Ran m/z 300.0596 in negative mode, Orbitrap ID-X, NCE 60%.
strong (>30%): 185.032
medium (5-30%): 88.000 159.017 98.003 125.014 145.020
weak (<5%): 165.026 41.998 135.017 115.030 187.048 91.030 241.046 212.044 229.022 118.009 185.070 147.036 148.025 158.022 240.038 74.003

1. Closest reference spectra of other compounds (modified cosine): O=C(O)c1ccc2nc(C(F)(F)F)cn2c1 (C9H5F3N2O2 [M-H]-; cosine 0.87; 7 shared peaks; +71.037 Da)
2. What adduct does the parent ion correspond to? [M-H]-
3. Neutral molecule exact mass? 301.0674
4. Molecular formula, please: C12H10F3N3O3
5. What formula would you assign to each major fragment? 185.032 C8H4F3N2-, 165.026 C8H3F2N2-, 145.020 C8H2FN2-, 125.014 C8HN2-, 98.003 C7N-
6. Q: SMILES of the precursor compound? CC(NC(=O)c1ccn2cc(C(F)(F)F)nc2c1)C(=O)O
